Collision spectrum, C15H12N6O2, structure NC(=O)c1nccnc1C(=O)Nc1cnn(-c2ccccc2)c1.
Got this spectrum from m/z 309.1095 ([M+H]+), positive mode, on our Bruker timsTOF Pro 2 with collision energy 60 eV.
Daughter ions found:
77.0399 = 0.374 "C6H5+"; 79.0306 = 0.347 "C4H3N2+"; 89.0396 = 0.096; 104.0506 = 1.000; 106.0409 = 0.119 "C5H4N3+"; 106.0663 = 0.232; 116.0505 = 0.288; 131.0604 = 0.167; 141.0458 = 0.080 "C9H5N2+"; 143.0612 = 0.167 "C9H7N2+"; 158.0721 = 0.171 "C9H8N3+"; 168.0579 = 0.106 "C10H6N3+"; 170.0718 = 0.079 "C10H8N3+"; 182.0722 = 0.081; 208.0746 = 0.089
Collision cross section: 173.6
